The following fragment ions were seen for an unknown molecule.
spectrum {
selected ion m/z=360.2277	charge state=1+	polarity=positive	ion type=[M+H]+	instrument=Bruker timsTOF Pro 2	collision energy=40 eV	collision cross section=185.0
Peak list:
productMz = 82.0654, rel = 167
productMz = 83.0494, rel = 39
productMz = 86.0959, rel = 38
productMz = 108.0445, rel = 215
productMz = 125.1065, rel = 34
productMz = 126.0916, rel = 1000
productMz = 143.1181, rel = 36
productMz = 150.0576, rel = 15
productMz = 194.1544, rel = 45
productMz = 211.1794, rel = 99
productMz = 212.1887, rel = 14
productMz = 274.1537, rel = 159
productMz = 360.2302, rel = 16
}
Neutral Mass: 359.2209
Precursor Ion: C20H30N3O3+
Fragments: 274.1537 C15H20N3O2+, 211.1794 C12H23N2O+, 126.0916 C7H12NO+, 108.0445 C6H6NO+, 82.0654 C5H8N+
Formula: C20H29N3O3
Rdbe: 8
Groups: amide, pyridine, piperidine
Smiles: O=C(CC1CCN(C(=O)CCc2ccc(=O)[nH]c2)CC1)NC1CCCC1
